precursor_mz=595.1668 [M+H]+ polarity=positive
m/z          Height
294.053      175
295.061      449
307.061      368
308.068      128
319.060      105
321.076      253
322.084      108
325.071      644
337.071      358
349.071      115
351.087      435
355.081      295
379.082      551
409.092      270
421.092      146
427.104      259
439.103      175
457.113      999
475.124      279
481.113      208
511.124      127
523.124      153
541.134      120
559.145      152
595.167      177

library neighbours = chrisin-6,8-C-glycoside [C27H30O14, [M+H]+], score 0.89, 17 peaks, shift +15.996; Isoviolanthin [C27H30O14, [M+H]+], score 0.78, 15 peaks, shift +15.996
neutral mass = 594.1585
candidate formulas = C33H30F3O3PS (-1.7 ppm), C27H30O15 (+1.8 ppm), C30H26ClF3N6S (+2.5 ppm); 445 CHNOPSFCl formulas within 5 ppm
formula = C27H30O15
smiles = O=c1c(-c2ccc(O)cc2)coc2c(C3OC(CO)C(O)C(O)C3O)c(O)c(C3OC(CO)C(O)C(O)C3O)c(O)c12
name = Paniculatin
main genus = Murraya
instrument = Orbitrap ID-X, MSn scans merged into one pseudo-MS2
collision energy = NCE 15/20/40/60 merged
